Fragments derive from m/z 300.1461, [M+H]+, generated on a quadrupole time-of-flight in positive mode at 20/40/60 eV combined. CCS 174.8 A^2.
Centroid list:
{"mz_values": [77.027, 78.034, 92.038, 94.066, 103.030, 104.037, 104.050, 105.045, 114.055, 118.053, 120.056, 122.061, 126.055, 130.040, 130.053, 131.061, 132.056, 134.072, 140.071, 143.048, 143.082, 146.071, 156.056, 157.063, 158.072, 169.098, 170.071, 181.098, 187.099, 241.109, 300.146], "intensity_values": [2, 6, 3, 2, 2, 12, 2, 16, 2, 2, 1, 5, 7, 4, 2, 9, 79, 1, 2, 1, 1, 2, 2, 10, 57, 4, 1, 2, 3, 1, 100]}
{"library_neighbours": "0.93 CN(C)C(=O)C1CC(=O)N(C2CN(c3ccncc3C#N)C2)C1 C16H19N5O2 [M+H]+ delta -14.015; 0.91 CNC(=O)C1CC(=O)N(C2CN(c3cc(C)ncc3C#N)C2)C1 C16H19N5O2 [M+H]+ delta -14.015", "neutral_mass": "299.1382", "candidate_formulas": "C15H17N5O2 (+2.0 ppm), C12H21ClF3N3 (+4.1 ppm), C10H23FN3O4P (-7.3 ppm); 25 CHNOPSFCl formulas within 10 ppm", "formula": "C15H17N5O2", "precursor_ion": "C15H18N5O2+", "fragments": "158.072 C9H8N3+, 132.056 C7H6N3+, 131.061 C8H7N2+, 105.045 C6H5N2+, 104.037 C6H4N2+", "smiles": "CNC(=O)C1CC(=O)N(C2CN(c3ccncc3C#N)C2)C1"}
